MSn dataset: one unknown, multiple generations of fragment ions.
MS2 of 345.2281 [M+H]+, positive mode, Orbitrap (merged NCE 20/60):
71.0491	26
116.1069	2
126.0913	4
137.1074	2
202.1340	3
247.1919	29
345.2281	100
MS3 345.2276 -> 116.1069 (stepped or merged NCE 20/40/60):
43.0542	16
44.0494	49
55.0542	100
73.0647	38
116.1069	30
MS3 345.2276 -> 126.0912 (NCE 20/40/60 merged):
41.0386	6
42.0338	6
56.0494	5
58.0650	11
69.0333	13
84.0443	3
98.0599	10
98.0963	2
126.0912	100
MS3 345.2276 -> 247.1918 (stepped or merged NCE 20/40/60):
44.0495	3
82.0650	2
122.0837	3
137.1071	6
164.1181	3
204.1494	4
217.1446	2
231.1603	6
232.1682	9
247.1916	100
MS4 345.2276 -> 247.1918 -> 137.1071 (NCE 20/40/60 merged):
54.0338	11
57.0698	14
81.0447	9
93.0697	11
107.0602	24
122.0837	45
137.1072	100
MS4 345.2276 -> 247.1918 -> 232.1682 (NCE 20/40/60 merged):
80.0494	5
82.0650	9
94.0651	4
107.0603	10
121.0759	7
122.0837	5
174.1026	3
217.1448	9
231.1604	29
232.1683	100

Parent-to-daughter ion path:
C19H29N4O2+ -(C13H15N3O)-> C6H14NO+
C19H29N4O2+ -(C12H17N3O)-> C7H12NO+
C19H29N4O2+ -(C5H6O2)-> C14H23N4+ -(C6H10N2)-> C8H13N2+
C19H29N4O2+ -(C5H6O2)-> C14H23N4+ -(CH3)-> C13H20N4+
formula	C19H28N4O2
smiles	CC(C)(C)c1ccc(N2CC3CN(C(=O)C4CCCO4)CC3C2)nn1
